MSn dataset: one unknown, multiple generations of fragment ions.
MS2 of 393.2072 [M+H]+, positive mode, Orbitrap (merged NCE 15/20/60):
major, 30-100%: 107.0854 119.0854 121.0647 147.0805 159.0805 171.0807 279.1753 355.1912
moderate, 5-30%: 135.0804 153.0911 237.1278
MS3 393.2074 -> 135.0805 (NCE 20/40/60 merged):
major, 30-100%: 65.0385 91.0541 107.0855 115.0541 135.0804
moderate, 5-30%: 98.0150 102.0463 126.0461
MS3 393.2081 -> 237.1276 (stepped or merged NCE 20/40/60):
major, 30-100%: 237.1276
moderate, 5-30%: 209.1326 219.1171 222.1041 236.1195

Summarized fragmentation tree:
C22H30FO5+ -(C13H19FO4)-> C9H11O+
C22H30FO5+ -(C5H13FO4)-> C17H17O+
1. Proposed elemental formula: C22H29FO5
2. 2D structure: CC1CC2C3CCC4=CC(=O)C=CC4(C)C3(F)C(O)CC2(C)C1(O)C(=O)CO
